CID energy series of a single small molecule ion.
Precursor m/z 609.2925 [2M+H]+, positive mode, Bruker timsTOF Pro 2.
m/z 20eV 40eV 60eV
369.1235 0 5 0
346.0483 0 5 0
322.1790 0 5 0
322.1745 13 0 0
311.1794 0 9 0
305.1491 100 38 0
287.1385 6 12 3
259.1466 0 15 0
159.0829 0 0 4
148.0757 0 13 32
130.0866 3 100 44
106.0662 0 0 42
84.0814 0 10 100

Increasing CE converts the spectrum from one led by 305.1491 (C16H21N2O4+) to one led by 84.0814 (C5H10N+).
{"fragments": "305.1491 C16H21N2O4+; 287.1385 C16H19N2O3+; 148.0757 C9H10NO+; 130.0866 C6H12NO2+; 106.0662 C7H8N+; 84.0814 C5H10N+", "formula": "C16H20N2O4", "smiles": "CC(=O)Nc1ccc(CC(=O)N(C2CC2)C(C)C(=O)O)cc1"}
